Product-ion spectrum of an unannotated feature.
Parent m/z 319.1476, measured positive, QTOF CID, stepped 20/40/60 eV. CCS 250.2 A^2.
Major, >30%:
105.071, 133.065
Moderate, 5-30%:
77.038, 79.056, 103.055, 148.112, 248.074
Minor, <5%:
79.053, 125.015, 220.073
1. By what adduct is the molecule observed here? [M+H]+
2. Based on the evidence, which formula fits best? C17H22N2O2S
3. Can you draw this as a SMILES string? Cc1ccc(C(=O)N2CSCC2C(=O)N2CCCC2)cc1C
